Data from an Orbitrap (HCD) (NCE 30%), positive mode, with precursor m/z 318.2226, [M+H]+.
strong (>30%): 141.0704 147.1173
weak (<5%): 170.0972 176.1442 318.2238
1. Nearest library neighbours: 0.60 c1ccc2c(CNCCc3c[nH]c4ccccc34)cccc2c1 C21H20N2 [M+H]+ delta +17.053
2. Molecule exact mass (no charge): 317.2143
3. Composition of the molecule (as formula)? C23H27N
4. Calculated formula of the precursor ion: C23H28N+
5. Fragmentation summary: 147.1173 C11H15+, 141.0704 C11H9+
6. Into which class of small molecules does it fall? Benzenoids > Naphthalenes
7. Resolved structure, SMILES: CN(Cc1ccc(C(C)(C)C)cc1)Cc1cccc2ccccc12
8. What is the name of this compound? butenafine
